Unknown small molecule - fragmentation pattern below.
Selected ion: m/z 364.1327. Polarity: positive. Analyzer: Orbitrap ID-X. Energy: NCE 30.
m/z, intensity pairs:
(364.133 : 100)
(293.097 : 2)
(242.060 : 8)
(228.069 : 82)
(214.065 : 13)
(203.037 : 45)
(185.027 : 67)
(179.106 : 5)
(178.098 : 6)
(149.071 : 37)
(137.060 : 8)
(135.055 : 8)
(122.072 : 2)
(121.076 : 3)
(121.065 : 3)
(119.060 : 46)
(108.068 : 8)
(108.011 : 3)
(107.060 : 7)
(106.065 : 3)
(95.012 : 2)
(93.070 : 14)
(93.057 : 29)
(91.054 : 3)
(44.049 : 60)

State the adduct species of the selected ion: [M+H]+. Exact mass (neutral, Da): 363.1253. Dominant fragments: 228.069 C10H14NO3S+; 185.027 C8H9O3S+; 44.049 C2H6N+. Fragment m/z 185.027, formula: C8H9O3S+. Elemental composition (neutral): C17H21N3O4S. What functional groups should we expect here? amide, methoxy, sulfonamide, benzene ring, pyridine. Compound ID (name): 2-[[(2-methoxy-5-methylphenyl)sulfonyl](methyl)amino]-N-(4-pyridinylmethyl)acetamide. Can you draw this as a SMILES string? COc1ccc(C)cc1S(=O)(=O)N(C)CC(=O)NCc1ccncc1.
